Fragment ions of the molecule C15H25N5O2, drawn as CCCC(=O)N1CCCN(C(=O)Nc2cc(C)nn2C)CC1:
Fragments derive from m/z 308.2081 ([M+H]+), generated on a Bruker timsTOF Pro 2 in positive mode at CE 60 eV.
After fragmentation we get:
69.045 (143) [C3H5N2+] 73.076 (21) [C3H9N2+] 83.024 (57) [C3H3N2O+] 83.061 (24) [C4H7N2+] 84.081 (31) [C5H10N+] 95.061 (57) [C5H7N2+] 96.068 (28) [C5H8N2+] 97.040 (29) [C4H5N2O+] 101.108 (111) [C5H13N2+] 110.072 (205) [C5H8N3+] 121.040 (22) [C6H5N2O+] 122.035 (32) [C5H4N3O+] 123.043 (69) 138.067 (999) [C6H8N3O+]
Collision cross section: 170.5
